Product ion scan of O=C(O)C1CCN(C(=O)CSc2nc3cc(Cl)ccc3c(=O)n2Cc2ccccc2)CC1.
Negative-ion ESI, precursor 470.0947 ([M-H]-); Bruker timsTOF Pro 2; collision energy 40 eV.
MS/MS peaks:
mz,intensity
128.0723,53
160.0212,3
177.9955,2
192.0100,6
218.9940,2
221.9665,22
223.9815,17
249.9612,6
267.0349,13
269.0476,4
279.0341,16
281.0507,4
285.0460,14
301.0221,22
308.0361,6
313.0223,100
315.0382,3
341.0158,11
379.0414,4
Collision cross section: 211.1
